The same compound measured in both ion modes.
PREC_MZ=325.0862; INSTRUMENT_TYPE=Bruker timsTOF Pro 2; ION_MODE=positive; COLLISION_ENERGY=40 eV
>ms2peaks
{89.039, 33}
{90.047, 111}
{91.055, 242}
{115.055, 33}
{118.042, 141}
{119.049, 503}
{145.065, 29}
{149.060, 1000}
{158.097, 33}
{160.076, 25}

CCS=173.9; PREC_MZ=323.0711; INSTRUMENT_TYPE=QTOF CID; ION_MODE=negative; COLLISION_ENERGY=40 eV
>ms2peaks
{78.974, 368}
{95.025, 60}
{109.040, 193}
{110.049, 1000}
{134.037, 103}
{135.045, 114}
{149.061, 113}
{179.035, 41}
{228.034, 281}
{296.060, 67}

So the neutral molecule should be 324.0789 from 325.0862 as [M+H]+, 324.0784 from 323.0711 as [M-H]-.
What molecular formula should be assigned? C14H16N2O5S. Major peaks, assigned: from the [M-H]- precursor, 228.034 C9H10NO4S-; 135.045 C8H7O2-; 110.049 C5H6N2O-; 109.040 C5H5N2O-; 78.974 HNO2S-. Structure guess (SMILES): COC(=O)c1cccc(CS(=O)(=O)Nc2onc(C)c2C)c1.
